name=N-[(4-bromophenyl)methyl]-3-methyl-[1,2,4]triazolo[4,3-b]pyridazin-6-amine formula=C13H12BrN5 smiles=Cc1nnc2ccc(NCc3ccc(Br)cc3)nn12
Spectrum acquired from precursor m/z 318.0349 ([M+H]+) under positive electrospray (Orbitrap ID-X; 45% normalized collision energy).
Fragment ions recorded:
54.0337 6
135.0663 43
149.0693 43
168.9646 100
183.9756 24
238.1082 9
289.0093 6
318.0345 81
